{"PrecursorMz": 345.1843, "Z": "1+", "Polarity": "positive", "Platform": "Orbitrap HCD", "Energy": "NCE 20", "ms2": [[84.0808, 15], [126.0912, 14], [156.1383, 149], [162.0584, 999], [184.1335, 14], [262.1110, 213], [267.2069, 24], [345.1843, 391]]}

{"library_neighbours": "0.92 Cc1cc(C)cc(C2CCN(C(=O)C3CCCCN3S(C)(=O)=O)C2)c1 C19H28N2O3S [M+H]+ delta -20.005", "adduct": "[M+H]+", "candidate_formulas": "C16H28N2O4S (+0.1 ppm), C14H22F2N6O2 (-0.6 ppm), C15H26FN4O2P (-2.1 ppm), C19H27F3S (-4.5 ppm); 25 CHNOPSFCl formulas within 5 ppm", "formula": "C16H28N2O4S", "smiles": "CS(=O)(=O)N1CCCCC1C(=O)N1CCC(C2CCOCC2)C1", "name": "1-methanesulfonyl-2-[3-(oxan-4-yl)pyrrolidine-1-carbonyl]piperidine"}
